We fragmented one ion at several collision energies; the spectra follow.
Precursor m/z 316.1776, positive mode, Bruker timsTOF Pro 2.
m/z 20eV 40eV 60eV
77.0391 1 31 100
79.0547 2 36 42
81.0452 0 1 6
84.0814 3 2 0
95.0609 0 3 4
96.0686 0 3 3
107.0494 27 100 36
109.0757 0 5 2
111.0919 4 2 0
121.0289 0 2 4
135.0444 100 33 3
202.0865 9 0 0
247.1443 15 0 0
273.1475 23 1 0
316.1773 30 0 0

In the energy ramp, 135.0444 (C8H7O2+) starts as the base peak and 77.0391 (C6H5+) ends as it.
Adduct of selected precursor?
[M+H]+
Main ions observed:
247.1443 C14H19N2O2+, 135.0444 C8H7O2+, 107.0494 C7H7O+, 79.0547 C6H7+, 77.0391 C6H5+
So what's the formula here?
C16H21N5O2
Canonical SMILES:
CN(C)C1CN(C(=O)c2ccoc2C2CC2)CC1n1ccnn1
What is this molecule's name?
(3R,4S)-1-(2-cyclopropylfuran-3-carbonyl)-N,N-dimethyl-4-(1H-1,2,3-triazol-1-yl)pyrrolidin-3-amine
